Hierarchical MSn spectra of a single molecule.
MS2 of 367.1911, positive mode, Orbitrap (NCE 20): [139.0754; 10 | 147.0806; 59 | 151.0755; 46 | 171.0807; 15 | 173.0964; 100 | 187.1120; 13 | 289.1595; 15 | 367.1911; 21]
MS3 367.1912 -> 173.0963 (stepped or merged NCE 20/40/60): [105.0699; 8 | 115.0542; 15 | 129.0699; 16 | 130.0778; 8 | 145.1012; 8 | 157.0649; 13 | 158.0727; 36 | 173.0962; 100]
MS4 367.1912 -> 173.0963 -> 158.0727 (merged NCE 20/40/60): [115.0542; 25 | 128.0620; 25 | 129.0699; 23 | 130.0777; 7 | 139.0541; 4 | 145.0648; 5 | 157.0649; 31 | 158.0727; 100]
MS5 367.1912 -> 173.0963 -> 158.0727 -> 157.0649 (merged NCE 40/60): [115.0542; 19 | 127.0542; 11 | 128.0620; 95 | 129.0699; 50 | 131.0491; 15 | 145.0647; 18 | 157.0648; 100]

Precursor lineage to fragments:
C23H27O4+ -(C11H14O3)-> C12H13O+ -(CH3)-> C11H10O+ -(H)-> C11H9O+
In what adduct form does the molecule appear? [M+H]+. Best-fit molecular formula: C23H26O4. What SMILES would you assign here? CC(=O)OCC(=O)C1=CCC2C3CCC4=CC(=O)C=CC4(C)C3=CCC12C.
